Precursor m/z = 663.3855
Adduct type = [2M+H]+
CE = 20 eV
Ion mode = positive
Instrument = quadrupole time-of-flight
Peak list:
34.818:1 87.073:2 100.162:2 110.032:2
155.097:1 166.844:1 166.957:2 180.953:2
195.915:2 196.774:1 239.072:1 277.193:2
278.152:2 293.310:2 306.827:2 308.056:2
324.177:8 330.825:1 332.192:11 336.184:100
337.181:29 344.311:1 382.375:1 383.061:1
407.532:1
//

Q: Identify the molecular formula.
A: C18H25N3O3
Q: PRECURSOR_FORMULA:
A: C36H51N6O6+
Q: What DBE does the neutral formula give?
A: 8
Q: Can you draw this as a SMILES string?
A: CNC(=O)c1ccc(CNC(=O)N2CCC3(CCCOC3)C2)cc1
